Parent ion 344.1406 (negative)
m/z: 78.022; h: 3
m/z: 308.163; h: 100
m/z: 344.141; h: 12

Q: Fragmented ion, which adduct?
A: [M+Cl]-
Q: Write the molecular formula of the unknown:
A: C16H19N7
Q: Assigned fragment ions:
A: 308.163 C16H18N7-
Q: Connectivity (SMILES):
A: N1(Cc2ccccc2)CCC(Nc2ccc3nnnn3n2)CC1
Q: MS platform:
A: Orbitrap ID-X
Q: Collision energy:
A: NCE 20
